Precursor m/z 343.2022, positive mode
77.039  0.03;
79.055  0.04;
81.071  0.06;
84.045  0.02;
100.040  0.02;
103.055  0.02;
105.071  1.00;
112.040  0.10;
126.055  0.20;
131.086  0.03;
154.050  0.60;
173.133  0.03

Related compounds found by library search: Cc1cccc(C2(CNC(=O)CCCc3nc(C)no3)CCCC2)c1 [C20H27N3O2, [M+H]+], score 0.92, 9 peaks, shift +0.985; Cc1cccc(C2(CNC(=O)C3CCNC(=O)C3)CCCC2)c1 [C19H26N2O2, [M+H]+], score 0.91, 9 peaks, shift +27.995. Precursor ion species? [M+H]+. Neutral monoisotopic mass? 342.1943. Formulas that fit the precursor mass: C20H26N2O3 (+1.7 ppm), C15H32FO5P (-6.5 ppm), C15H32F2N2S2 (-7.5 ppm), C14H31ClN2O5 (+8.1 ppm); 38 CHNOPSFCl formulas within 10 ppm. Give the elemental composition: C20H26N2O3. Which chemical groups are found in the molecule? amide; imide; benzene ring. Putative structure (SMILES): Cc1cccc(C2(CNC(=O)CCN3C(=O)CCC3=O)CCCC2)c1. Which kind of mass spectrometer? Bruker timsTOF Pro 2. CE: 40 eV. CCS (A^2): 186.6.
